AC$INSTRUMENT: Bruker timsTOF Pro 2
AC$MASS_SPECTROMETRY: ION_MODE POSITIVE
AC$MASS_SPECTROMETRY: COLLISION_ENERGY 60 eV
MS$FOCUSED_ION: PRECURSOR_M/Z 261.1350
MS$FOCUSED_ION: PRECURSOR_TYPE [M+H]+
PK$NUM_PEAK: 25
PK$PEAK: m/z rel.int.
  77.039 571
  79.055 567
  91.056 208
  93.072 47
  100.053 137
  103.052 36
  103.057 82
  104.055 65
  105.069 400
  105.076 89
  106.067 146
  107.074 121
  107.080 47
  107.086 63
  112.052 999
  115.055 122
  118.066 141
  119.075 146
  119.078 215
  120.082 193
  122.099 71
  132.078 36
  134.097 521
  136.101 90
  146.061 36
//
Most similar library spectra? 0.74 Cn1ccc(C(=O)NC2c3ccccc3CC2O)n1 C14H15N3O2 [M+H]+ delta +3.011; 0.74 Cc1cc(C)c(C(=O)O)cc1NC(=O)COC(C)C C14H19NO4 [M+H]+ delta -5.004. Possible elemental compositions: C13H16N4O2 (+1.5 ppm), C8H19F3N4S (-2.0 ppm), C13H24OS2 (+3.3 ppm), C12H21ClN2O2 (-5.5 ppm), C8H16F4N4O (+6.5 ppm); 11 CHNOPSFCl formulas within 10 ppm. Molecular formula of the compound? C13H16N4O2. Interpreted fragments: 134.097 C9H12N+; 112.052 C4H6N3O+; 77.039 C6H5+. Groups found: amide; benzene ring. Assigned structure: Cc1ccc(NC(=O)Cn2ncn(C)c2=O)c(C)c1.
